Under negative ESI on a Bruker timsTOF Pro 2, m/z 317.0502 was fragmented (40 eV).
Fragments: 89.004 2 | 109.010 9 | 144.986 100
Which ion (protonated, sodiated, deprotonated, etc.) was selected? [M-H]-. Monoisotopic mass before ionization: 318.0571. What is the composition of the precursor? C16H11ClFN2O2-. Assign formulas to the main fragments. 144.986 C6H3ClFO-, 109.010 C6H2FO-. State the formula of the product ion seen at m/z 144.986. C6H3ClFO-. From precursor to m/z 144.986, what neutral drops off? C10H8N2O. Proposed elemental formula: C16H12ClFN2O2. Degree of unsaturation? 11. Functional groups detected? amide; nitrile; benzene ring; aryl fluoride; aryl chloride. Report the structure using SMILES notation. N#CCc1ccc(NC(=O)COc2ccc(F)cc2Cl)cc1.
